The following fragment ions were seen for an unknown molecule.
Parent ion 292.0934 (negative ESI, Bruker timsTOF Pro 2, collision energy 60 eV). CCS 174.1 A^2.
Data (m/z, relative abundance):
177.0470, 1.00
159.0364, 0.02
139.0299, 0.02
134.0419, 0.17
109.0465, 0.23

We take [M-H]-, so the intact neutral weighs 292.0934 + 1.0073 = 293.1007 Da.
35 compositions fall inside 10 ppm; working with C14H16FN3OS (+3.0 ppm; RDBE 8).
Candidate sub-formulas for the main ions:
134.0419 C8H5FN-, loss of C6H10N2OS
109.0465 C7H6F-, loss of C7H9N3OS
Annotated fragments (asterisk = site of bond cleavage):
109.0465 *c1ccc(F)c(C)c1
So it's Cc1cc(C(=O)Nc2nc(C(C)(C)C)ns2)ccc1F, which fits C14H16FN3OS.
